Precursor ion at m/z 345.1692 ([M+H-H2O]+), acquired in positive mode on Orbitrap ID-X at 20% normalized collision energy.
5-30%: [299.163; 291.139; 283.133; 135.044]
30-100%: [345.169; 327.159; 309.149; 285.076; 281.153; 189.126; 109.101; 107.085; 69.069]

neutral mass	362.1729
formula	C20H26O6
rdbe	8
class	Prenol lipids
smiles	C=C1C(=O)C23C(=O)OC4CCC(C)(C)C5C(O)OCC45C2CCC1C3O
name	Enmein, 13-deoxy-19-hydroxy-, (19R)-
